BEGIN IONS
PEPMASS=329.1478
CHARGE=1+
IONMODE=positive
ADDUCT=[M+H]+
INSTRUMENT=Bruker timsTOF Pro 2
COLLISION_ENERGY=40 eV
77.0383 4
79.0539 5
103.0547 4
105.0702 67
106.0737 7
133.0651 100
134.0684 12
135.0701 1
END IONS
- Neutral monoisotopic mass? 328.1399
- Can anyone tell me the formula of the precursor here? C16H20F3N2O2+
- Give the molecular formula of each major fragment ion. 133.0651 C9H9O+, 105.0702 C8H9+, 103.0547 C8H7+, 77.0383 C6H5+
- Assign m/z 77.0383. C6H5+
- Seeing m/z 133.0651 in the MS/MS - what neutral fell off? C7H11F3N2O
- Which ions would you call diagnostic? 77.0383 = phenyl
- Identify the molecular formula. C16H19F3N2O2
- Sum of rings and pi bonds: 7
- Structural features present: amide, lactam, benzene ring, trifluoromethyl
- Name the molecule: N,2,6-trimethyl-N-[2-oxo-1-(2,2,2-trifluoroethyl)pyrrolidin-3-yl]benzamide
- Predicted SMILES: Cc1cccc(C)c1C(=O)N(C)C1CCN(CC(F)(F)F)C1=O
